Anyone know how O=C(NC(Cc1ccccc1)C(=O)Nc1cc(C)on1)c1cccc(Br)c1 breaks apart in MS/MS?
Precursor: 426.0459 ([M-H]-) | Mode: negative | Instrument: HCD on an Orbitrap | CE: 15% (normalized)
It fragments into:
strong, over 30%: m/z 97.0399 [C4H5N2O-]; 384.0329 [C18H15BrN3O2-]
medium, 5 to 30%: m/z 236.9651 [C9H6BrN2O-]; 327.9956 [C16H11BrNO2-]; 426.0437 [C20H17BrN3O3-]
weak, up to 5%: m/z 227.0810 [C13H11N2O2-]; 228.0762 [C12H10N3O2-]; 235.9574 [C9H5BrN2O-]; 292.9789 [C11H8BrN3O2-]
